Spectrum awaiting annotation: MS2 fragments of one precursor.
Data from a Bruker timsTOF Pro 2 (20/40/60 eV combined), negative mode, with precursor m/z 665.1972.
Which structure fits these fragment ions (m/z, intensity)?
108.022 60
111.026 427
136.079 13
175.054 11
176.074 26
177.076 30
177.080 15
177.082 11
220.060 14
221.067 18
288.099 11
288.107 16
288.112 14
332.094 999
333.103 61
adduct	[2M-H]-
neutral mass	333.1013
precursor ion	C34H31F2N2O10-
fragments	332.094 C17H15FNO5-; 108.022 C6H4O2-
formula	C17H16FNO5
rdbe	10
smiles	O=C(O)C1CCCN1C(=O)c1ccc(COc2ccc(F)cc2)o1
